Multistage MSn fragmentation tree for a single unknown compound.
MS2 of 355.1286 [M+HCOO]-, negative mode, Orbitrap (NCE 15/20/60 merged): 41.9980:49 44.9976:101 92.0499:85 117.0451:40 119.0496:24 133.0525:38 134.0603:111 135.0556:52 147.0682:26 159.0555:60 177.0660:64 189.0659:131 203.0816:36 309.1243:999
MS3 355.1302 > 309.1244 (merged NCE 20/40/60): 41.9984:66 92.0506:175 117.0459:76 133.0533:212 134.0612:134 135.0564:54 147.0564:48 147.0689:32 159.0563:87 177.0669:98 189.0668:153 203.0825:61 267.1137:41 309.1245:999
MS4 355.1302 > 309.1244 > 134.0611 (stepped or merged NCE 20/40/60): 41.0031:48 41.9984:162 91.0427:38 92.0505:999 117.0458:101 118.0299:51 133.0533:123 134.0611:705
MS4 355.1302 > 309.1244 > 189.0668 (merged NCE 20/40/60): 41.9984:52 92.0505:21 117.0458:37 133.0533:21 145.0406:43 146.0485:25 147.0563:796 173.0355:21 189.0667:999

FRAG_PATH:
C19H19N2O5- -(CH2O2)-> C18H17N2O3- -(C10H9NO2)-> C8H8NO-
C19H19N2O5- -(CH2O2)-> C18H17N2O3- -(C8H8O)-> C10H9N2O2-
Which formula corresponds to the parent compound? C18H18N2O3
Deduced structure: CC(=O)Nc1ccc(C(=O)NCC2COc3ccccc32)cc1
